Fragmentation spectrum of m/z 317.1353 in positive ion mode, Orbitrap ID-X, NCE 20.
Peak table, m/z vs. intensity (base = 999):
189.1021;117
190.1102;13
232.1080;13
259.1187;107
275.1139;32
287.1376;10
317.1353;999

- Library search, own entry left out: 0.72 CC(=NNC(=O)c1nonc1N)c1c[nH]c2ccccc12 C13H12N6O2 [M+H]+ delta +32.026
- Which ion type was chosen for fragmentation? [M+H]+
- Anyone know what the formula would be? C14H16N6O3
- Assigned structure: Nc1nonc1C(=O)NN=Cc1ccc(N2CCOCC2)cc1
